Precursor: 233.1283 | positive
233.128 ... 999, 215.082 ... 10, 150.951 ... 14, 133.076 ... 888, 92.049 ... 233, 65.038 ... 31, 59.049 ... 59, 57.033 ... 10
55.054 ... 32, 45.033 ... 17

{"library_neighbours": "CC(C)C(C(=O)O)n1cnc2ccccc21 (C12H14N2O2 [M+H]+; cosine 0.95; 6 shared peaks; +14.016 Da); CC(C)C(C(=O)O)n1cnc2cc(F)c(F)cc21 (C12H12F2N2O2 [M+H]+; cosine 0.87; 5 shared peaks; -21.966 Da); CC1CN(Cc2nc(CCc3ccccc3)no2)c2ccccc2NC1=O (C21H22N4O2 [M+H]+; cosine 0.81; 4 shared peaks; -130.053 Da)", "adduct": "[M+H]+", "candidate_formulas": "C13H16N2O2 (-0.7 ppm), C8H17ClN6 (+3.0 ppm), C6H16N8S (-3.6 ppm), C8H16F4N2O (+4.9 ppm)", "formula": "C13H16N2O2", "precursor_ion": "C13H17N2O2+", "fragments": "133.076 C8H9N2+; 65.038 C5H5+; 59.049 C3H7O+; 55.054 C4H7+", "groups": "carboxylic acid; benzene ring; imidazole", "smiles": "Cc1nc2ccccc2n1C(C(=O)O)C(C)C", "instrument": "Orbitrap ID-X", "collision_energy": "NCE 20/45/60 merged"}
